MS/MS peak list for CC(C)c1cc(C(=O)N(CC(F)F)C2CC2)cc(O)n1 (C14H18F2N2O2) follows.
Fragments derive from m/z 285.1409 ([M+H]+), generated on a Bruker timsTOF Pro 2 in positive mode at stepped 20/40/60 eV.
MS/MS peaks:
285.142   100
137.084   42
122.060   6
91.054   5
120.062   4
104.050   4
166.123   4
77.039   4
Ion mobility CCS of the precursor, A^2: 166.5
